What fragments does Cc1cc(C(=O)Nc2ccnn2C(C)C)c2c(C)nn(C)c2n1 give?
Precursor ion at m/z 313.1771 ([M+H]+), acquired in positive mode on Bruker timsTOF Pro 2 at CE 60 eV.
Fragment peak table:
78.0344 11%
92.0499 34%
93.0453 8%
116.0500 9%
119.0606 30%
120.0572 26%
131.0608 10%
132.0660 11%
133.0763 14%
134.0720 18%
144.0565 14%
145.0632 13%
146.0705 7%
160.0872 100%
185.0827 10%
